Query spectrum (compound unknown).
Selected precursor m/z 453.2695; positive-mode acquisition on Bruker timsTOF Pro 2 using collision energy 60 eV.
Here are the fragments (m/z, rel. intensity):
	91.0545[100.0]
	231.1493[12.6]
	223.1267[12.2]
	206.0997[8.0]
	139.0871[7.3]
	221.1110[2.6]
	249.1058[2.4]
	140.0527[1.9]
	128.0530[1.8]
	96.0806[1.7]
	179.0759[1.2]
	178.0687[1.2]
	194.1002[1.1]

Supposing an [M+H]+ ion, M works out to 453.2695 - 1.0073 = 452.2622 Da.
formula_candidates=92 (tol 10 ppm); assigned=C26H36N4OS; error=+2.7 ppm; rdbe=11
Subformula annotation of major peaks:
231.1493 C14H19N2O+, loss of C12H18N2S
223.1267 C12H19N2S+, loss of C14H18N2O
206.0997 C12H16NS+, loss of C14H21N3O
139.0871 C7H11N2O+, loss of C19H26N2S
91.0545 C7H7+, loss of C19H30N4OS; benzyl/tropylium
This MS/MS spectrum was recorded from CC(NC(=O)N1CCC(c2nc3c(s2)CCCC3)CC1)C1CCN(Cc2ccccc2)C1, which has the formula C26H36N4OS.
